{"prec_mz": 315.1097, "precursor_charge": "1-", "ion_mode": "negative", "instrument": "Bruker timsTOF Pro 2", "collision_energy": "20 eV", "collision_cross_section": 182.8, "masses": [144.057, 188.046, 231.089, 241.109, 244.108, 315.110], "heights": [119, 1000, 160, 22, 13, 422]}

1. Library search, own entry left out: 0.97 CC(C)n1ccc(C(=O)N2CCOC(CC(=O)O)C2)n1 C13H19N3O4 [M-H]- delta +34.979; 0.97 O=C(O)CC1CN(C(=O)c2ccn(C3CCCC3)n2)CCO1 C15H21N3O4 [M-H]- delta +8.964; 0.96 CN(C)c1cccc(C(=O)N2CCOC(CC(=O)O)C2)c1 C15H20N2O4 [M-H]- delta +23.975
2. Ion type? [M-H]-
3. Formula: C15H16N4O4
4. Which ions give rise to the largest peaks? 231.089 C11H11N4O2-, 144.057 C8H6N3-
5. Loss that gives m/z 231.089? C4H4O2
6. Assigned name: 2-{4-[3-(1H-1,2,4-triazol-1-yl)benzoyl]morpholin-2-yl}acetic acid
7. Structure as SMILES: O=C(O)CC1CN(C(=O)c2cccc(-n3cncn3)c2)CCO1
